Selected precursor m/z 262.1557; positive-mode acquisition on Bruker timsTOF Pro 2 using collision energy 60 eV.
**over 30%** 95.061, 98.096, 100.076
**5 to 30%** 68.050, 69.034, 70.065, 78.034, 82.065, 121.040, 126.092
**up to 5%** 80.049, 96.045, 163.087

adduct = [M+H]+
candidate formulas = C11H20FN3O3 (-1.7 ppm), C14H19N3O2 (+2.7 ppm), C13H24ClNO2 (-4.3 ppm), C9H20ClN7 (+5.9 ppm), C9H19F4N3O (+7.7 ppm); 8 CHNOPSFCl formulas within 10 ppm
formula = C14H19N3O2
precursor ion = C14H20N3O2+
fragments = 100.076 C5H10NO+; 98.096 C6H12N+; 95.061 C5H7N2+
smiles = c1(NC(=O)CC(C)N2CCCCC2=O)cccnc1
